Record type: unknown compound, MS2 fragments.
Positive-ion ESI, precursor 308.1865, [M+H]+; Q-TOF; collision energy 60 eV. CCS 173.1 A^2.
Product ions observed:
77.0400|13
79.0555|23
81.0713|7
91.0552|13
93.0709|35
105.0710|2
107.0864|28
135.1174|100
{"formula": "C17H25NO4", "smiles": "O=C(O)C1(O)CCN(C(=O)C23CC4CC(CC(C4)C2)C3)CC1"}
